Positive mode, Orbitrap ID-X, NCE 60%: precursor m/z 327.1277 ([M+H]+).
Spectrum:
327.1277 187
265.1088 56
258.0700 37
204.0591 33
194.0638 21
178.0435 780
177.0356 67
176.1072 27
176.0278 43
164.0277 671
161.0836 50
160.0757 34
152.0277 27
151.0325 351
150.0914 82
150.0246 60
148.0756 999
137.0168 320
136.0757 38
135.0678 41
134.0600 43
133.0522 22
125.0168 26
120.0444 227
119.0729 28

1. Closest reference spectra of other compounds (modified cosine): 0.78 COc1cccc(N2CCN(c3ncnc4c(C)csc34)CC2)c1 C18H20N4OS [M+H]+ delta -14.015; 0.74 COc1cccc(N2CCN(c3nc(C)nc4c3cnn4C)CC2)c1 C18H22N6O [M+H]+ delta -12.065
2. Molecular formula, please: C17H18N4OS
3. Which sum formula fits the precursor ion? C17H19N4OS+
4. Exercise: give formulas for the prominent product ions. 178.0435 C8H8N3S+; 164.0277 C7H6N3S+; 148.0756 C9H10NO+
5. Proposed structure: COc1cccc(N2CCN(c3nc4cnccc4s3)CC2)c1
